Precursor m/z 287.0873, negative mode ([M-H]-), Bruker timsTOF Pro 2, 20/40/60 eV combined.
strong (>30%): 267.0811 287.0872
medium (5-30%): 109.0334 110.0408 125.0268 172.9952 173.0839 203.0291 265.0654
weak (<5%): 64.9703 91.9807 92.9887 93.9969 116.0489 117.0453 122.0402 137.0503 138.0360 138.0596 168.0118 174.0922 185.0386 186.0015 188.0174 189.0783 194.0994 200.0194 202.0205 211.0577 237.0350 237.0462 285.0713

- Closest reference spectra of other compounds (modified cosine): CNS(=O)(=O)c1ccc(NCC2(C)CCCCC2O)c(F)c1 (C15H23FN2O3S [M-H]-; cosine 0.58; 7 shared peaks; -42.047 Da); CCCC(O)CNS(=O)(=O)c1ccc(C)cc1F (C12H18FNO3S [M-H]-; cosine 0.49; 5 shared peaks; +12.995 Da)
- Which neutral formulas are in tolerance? C12H17FN2O3S (+0.6 ppm), C9H22Cl2N4S (+1.2 ppm), C8H16N8S2 (+2.2 ppm), C12H12N6O3 (-8.7 ppm), C9H21O8P (-9.8 ppm); 47 CHNOPSFCl formulas within 10 ppm
- Which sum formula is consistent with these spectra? C12H17FN2O3S
- Structure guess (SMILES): CNS(=O)(=O)c1ccc(NC2CCCC2O)c(F)c1
